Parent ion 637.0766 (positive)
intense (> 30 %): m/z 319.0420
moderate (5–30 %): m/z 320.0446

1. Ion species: [2M+H]+
2. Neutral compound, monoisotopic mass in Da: 318.0344
3. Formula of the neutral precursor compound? C11H14N2O5S2
4. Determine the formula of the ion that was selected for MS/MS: C22H29N4O10S4+
5. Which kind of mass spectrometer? Bruker timsTOF Pro 2
6. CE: 20 eV
7. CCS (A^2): 223.5
